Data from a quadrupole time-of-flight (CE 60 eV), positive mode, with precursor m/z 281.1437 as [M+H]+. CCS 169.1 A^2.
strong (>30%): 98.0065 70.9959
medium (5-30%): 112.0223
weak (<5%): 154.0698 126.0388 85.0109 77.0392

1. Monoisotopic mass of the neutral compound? 280.1358
2. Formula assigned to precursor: C13H21N4OS+
3. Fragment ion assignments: 98.0065 C4H4NS+
4. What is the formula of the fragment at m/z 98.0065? C4H4NS+
5. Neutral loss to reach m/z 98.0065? C9H17N3O
6. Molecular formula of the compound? C13H20N4OS
7. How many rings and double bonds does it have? 6
8. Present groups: alcohol; thiazole
9. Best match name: 1-{1-[(2-tert-butyl-1,3-thiazol-4-yl)methyl]-1H-1,2,3-triazol-4-yl}propan-2-ol
10. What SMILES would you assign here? c1(Cn2cc(CC(C)O)nn2)csc(C(C)(C)C)n1
